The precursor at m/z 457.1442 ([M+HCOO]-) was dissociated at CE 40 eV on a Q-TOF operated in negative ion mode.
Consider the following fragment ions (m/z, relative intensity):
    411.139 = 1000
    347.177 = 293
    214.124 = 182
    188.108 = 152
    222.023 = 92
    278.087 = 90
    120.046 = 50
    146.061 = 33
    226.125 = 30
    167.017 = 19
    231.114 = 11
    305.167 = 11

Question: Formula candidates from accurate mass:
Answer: C22H24N2O4S (+0.8 ppm), C18H31F2O2PS2 (-2.7 ppm), C15H21FN8O3S (+4.5 ppm), C14H20F4N6O4 (-5.4 ppm), C19H26Cl2N4O2 (+6.6 ppm); 176 CHNOPSFCl formulas within 10 ppm
Question: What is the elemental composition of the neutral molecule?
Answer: C22H24N2O4S
Question: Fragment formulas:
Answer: 411.139 C22H23N2O4S-; 347.177 C22H23N2O2-; 278.087 C14H16NO3S-; 222.023 C10H8NO3S-; 214.124 C14H16NO-; 188.108 C12H14NO-; 146.061 C9H8NO-; 120.046 C7H6NO-
Question: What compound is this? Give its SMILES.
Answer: O=C(NCc1ccc2c(c1)CCS2(=O)=O)C1CCCN(C(=O)c2ccccc2)C1
